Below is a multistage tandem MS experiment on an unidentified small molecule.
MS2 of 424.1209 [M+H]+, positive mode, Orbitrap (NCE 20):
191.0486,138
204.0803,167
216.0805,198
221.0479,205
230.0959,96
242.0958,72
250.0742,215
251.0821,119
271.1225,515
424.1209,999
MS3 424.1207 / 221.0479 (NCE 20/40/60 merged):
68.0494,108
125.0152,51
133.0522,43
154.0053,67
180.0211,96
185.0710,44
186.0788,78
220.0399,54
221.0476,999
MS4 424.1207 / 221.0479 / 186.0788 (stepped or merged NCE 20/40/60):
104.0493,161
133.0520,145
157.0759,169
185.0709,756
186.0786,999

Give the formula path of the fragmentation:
C18H23ClN5O3S+, minus C7H13N3O2S gives C11H10ClN2O+, minus Cl gives C11H10N2O+
1. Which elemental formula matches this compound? C18H22ClN5O3S
2. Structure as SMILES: CC(C)n1cnc(S(=O)(=O)N(C)C2CN(Cc3noc4ccc(Cl)cc34)C2)c1
